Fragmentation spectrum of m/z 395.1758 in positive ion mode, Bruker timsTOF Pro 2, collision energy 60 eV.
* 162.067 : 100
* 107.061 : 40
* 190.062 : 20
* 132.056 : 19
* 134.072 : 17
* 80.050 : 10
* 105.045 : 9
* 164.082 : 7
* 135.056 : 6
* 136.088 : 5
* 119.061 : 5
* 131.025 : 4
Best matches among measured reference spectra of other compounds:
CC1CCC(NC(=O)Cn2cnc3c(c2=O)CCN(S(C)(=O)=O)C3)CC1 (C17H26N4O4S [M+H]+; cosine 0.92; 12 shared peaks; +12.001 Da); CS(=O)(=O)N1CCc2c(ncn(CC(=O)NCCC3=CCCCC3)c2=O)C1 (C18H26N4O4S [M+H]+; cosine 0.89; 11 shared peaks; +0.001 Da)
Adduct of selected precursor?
[M+H]+
Which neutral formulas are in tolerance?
C19H22N8S (-0.7 ppm), C18H26N4O4S (+2.7 ppm), C13H24ClF5N6 (+3.6 ppm), C18H23FN4O5 (+8.3 ppm), C14H22N10O2S (+9.5 ppm); 111 CHNOPSFCl formulas within 10 ppm
Give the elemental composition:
C18H26N4O4S
Which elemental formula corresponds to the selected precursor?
C18H27N4O4S+
Annotate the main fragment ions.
190.062 C9H8N3O2+, 162.067 C8H8N3O+, 134.072 C7H8N3+, 132.056 C7H6N3+, 107.061 C6H7N2+
Any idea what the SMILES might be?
O=S(C)(=O)N1CCc2c(ncn(CC(=O)N(C3CCCC3)C3CC3)c2=O)C1
Which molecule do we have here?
N-cyclopentyl-N-cyclopropyl-2-{7-methanesulfonyl-4-oxo-3H,4H,5H,6H,7H,8H-pyrido[3,4-d]pyrimidin-3-yl}acetamide
